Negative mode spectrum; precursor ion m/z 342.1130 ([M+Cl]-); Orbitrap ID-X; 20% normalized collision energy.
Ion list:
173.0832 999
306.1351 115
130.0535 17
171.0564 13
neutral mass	307.1433
precursor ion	C17H17ClN5O-
formula	C17H17N5O
rdbe	12
groups	urea; benzene ring
smiles	Cc1cn(-c2ccc(NC(=O)Nc3ccccc3C)cc2)nn1
name	DDX3-IN-1
